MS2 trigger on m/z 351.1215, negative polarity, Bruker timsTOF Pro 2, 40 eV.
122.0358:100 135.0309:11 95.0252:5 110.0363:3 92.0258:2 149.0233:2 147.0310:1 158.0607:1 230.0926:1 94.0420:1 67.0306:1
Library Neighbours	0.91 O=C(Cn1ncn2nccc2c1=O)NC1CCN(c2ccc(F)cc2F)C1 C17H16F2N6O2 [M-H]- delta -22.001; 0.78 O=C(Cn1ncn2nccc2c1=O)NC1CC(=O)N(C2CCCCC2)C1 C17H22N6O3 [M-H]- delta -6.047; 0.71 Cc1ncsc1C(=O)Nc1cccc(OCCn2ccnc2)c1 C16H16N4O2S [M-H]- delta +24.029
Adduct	[M-H]-
Neutral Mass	352.1284
Candidate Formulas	C17H16N6O3 (+1.1 ppm), C14H22F6OS (-2.2 ppm), C14H25F5S2 (-8.5 ppm); 86 CHNOPSFCl formulas within 10 ppm
Formula	C17H16N6O3
Rdbe	13
Smiles	c1(N2CC(NC(=O)Cn3ncn4nccc4c3=O)CC2=O)ccccc1
